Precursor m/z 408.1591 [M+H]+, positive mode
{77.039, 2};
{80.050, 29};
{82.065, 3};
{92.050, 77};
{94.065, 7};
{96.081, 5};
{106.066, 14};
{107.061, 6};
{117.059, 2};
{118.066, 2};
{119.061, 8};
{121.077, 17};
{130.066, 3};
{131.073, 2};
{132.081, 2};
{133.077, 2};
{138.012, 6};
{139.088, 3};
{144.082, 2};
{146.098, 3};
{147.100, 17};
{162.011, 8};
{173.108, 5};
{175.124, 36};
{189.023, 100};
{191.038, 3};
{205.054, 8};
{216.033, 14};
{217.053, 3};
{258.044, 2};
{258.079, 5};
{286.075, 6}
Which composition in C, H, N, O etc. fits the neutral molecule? C22H22ClN5O. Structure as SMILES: O=C(NC1CCN(Cc2ccncc2)CC1)c1ccnc(-c2ccc(Cl)cc2)n1. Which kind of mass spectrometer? Bruker timsTOF Pro 2. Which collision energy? 60 eV. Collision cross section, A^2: 207.3.
